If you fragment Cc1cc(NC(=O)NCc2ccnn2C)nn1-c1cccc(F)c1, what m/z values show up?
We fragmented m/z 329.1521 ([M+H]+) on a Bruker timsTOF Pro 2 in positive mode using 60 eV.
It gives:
major: 95.061
moderate: 148.056 / 135.049
minor: 138.067 / 136.056 / 218.073 / 95.030 / 151.067
Collision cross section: 183.3
